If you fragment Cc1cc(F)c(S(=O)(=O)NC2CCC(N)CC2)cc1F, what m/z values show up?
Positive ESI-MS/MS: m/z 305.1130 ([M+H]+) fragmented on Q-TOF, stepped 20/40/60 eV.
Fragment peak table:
m=77.0400 i=67, m=79.0556 i=264, m=81.0712 i=1000, m=98.0976 i=468, m=101.0207 i=74, m=127.0363 i=350, m=143.0312 i=107, m=190.9982 i=245, m=208.0247 i=206, m=288.0875 i=262, m=305.1134 i=974
Collision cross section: 169.2
